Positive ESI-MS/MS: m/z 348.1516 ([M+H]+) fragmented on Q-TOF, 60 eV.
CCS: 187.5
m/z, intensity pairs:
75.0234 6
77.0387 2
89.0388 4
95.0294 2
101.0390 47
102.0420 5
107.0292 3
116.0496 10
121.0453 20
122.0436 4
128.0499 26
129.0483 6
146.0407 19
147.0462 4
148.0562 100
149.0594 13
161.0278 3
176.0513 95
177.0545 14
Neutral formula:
C21H18FN3O
Any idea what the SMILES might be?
c1(C(=O)N(Cc2ccc(C#N)cc2)C2CC2)cn(C)c2ccc(F)cc12
